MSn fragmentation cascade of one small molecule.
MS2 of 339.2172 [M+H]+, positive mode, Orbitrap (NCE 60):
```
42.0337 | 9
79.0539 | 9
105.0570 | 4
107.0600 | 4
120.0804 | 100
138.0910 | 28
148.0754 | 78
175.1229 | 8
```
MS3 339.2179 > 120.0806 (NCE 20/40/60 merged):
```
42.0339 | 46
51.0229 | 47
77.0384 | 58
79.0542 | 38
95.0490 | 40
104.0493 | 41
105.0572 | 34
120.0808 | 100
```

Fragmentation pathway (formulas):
C20H27N4O+ -(C12H17N3O)-> C8H10N+
FORMULA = C20H26N4O
SMILES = CN(C)c1cccc(C(=O)NCC2CCN(c3ccccn3)CC2)c1
